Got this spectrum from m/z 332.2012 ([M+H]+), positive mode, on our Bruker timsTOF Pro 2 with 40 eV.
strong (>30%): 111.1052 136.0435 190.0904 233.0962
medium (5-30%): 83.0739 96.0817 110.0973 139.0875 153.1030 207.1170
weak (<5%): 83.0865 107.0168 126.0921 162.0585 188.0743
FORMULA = C15H29N3O3S
SMILES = CS(=O)(=O)CCN1CCC(NC(=O)NC2CCCCC2)CC1
